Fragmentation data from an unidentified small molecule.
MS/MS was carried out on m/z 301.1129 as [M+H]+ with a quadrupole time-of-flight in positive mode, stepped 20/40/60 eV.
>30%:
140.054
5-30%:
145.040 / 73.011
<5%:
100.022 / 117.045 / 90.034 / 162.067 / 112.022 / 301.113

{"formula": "C15H16N4OS", "smiles": "Cc1cnc(C(C)(C)NC(=O)c2cccc3cn[nH]c23)s1"}
